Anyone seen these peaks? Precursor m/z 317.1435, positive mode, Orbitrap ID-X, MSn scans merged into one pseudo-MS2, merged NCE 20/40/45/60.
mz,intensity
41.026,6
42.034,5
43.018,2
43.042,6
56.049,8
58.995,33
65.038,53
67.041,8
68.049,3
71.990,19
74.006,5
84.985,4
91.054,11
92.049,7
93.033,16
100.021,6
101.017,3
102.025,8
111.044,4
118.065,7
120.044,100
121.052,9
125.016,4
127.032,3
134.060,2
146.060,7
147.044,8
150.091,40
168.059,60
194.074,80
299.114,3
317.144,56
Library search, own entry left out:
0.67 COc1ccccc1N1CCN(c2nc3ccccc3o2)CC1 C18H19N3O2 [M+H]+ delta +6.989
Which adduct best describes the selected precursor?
[M+H]+
Formulas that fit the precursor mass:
C12H23ClF2N2O3 (-1.0 ppm), C10H19F3N4O4 (+1.2 ppm), C16H20N4OS (+1.4 ppm), C15H22ClFN2O2 (+2.7 ppm), C14H25N2O2PS (-3.8 ppm); 21 CHNOPSFCl formulas within 5 ppm
Which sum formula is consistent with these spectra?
C16H20N4OS
Give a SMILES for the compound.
COc1ccccc1N1CCN(c2nnc(C3CC3)s2)CC1
